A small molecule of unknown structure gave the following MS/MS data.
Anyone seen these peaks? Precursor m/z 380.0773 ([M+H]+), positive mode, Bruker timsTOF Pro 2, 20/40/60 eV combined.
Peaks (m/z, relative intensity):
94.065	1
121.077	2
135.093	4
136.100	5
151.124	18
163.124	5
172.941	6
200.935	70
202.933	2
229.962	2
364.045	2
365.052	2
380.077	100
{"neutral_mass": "379.0696", "precursor_ion": "C17H20BrFN3O+", "formula": "C17H19BrFN3O", "groups": "amide; benzene ring; imidazole; aryl fluoride; aryl bromide", "name": "5-(2-bromo-6-fluorobenzoyl)-1-methyl-2-(propan-2-yl)-1H,4H,5H,6H,7H-imidazo[4,5-c]pyridine", "smiles": "CC(C)c1nc2c(n1C)CCN(C(=O)c1c(F)cccc1Br)C2"}
